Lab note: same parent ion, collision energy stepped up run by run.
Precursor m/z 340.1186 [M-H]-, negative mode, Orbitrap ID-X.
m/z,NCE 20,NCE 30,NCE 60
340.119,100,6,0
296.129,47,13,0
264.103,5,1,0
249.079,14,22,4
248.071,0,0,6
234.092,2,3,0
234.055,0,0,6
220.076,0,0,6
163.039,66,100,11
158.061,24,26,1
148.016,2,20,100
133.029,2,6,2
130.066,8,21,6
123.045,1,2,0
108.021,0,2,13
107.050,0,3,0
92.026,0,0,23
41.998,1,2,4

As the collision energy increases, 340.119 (C19H18NO5-) gives way to 148.016 (C8H4O3-) as the dominant ion.
Question: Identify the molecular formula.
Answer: C19H19NO5
Question: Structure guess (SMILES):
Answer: COc1ccc(OC)c(C(=O)N2CCc3c(cccc3C(=O)O)C2)c1
